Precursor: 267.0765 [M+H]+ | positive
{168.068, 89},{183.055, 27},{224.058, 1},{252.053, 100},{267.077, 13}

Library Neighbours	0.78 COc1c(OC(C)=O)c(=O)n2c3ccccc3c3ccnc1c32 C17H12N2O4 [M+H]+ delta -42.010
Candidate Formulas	C15H10N2O3 (+0.3 ppm), C7H12ClFN6O2 (-0.8 ppm), C13H12F2N2S (+1.1 ppm), C8H16ClN4O2P (-2.7 ppm); 16 CHNOPSFCl formulas within 5 ppm
Formula	C15H10N2O3
Fragments	252.053 C14H8N2O3+
Class	Alkaloids and derivatives / Indolonaphthyridine alkaloids
Smiles	COc1c(O)c(=O)n2c3ccccc3c3ccnc1c32
Name	Nigakinone
Reported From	Picrasma quassioides, Quassia amara, Picrasma excelsa
Instrument	Orbitrap ID-X
Collision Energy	45% (normalized)
